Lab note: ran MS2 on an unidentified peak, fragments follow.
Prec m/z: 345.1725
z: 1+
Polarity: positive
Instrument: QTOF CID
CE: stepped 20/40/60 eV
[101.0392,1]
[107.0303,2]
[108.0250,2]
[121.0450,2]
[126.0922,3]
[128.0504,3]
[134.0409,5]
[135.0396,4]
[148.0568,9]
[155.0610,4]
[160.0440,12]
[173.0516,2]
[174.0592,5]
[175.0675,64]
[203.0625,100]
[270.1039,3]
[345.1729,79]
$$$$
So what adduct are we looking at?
[M+H]+
Suggest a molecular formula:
C18H21FN4O2
Any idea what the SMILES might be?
Cc1nc2cc(F)cc(C(=O)N3CC4OCCN(C)C4C3)c2nc1C
